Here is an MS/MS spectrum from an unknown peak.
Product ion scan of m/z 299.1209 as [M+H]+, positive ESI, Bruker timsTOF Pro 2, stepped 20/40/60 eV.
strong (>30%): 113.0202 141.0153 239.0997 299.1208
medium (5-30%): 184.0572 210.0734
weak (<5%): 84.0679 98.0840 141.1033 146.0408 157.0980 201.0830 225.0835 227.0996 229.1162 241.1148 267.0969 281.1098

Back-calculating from [M+H]+, 299.1209 - 1.0073 yields a neutral mass of 298.1136 Da.
Against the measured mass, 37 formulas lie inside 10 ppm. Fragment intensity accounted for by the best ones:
C9H14N8O4 -0.6 ppm, 100%
C9H22N4O3S2 +1.0 ppm, 100%
C14H16F2N2O3 +2.4 ppm, 100%
C11H23ClN2O3S +6.1 ppm, 99%
C10H23N2O4PS +6.7 ppm, 99%
Peak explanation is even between C14H16F2N2O3 and C9H14N8O4. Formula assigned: C14H16F2N2O3 (+2.4 ppm, RDBE 7).
Annotated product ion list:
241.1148 C12H15F2N2O+, loss of C2H2O2
239.0997 C12H13F2N2O+, loss of C2H4O2
225.0835 C11H11F2N2O+, loss of C3H6O2
210.0734 C11H10F2NO+, loss of C3H7NO2
184.0572 C9H8F2NO+, loss of C5H9NO2
141.0153 C7H3F2O+, loss of C7H14N2O2
113.0202 C6H3F2+, loss of C8H14N2O3
Product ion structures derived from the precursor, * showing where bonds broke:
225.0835 *N1CCN(C(=O)c2cc(F)cc(F)c2)CC1
210.0734 *CCN(CC*)C(=O)c1cc(F)cc(F)c1
141.0153 *C(=O)c1cc(F)cc(F)c1
113.0202 *c1cc(F)cc(F)c1
Hence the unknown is Fc1cc(F)cc(C(=O)N2CCN(C(=O)COC)CC2)c1, corresponding to C14H16F2N2O3.
